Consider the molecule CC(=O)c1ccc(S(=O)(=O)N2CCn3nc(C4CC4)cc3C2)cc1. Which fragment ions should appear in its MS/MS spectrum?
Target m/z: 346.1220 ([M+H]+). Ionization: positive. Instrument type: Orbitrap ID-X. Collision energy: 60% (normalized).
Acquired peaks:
s over 30%: 91.0539 [C7H7+]; 121.0758 [C7H9N2+]; 134.0836 [C8H10N2+]; 135.0915 [C8H11N2+]; 162.1025 [C9H12N3+]. m 5 to 30%: 81.0443 [C4H5N2+]; 81.0569; 107.0600 [C6H7N2+]; 108.0679 [C6H8N2+]; 109.0758 [C6H9N2+]; 119.0489 [C8H7O+]; 133.0758 [C8H9N2+]; 135.0791 [C7H9N3+]; 136.0993 [C8H12N2+]; 147.0551; 148.0867 [C8H10N3+].
